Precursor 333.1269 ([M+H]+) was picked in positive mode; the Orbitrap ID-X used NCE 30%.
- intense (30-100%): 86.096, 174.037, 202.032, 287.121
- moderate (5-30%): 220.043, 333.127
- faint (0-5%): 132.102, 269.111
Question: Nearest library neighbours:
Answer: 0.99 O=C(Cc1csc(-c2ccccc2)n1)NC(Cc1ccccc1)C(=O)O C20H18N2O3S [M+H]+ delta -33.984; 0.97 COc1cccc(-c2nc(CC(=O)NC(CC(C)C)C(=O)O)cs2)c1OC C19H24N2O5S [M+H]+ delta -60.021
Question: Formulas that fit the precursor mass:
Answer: C9H22ClFN6O2S (-0.4 ppm), C17H20N2O3S (+0.5 ppm), C15H22F2N2S2 (+1.1 ppm), C12H23F3N2OS2 (-2.3 ppm), C14H27ClF2S2 (-4.4 ppm); 37 CHNOPSFCl formulas within 5 ppm
Question: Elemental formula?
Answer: C17H20N2O3S
Question: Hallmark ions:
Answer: 86.096 = leucine/isoleucine immonium
Question: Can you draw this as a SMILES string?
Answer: O=C(O)C(CC(C)C)NC(=O)Cc1csc(-c2ccccc2)n1
